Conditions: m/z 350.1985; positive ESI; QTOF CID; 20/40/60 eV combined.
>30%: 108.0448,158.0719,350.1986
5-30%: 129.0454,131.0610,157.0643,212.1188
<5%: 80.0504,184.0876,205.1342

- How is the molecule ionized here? [M+H]+
- Anyone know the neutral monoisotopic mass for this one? 349.1903
- What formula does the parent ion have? C20H24N5O+
- Which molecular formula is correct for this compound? C20H23N5O
- Assigned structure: CN(C(=O)c1cccn1C)C1CCN(c2ncnc3ccccc23)CC1
- Title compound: N,1-dimethyl-N-[1-(quinazolin-4-yl)piperidin-4-yl]-1H-pyrrole-2-carboxamide
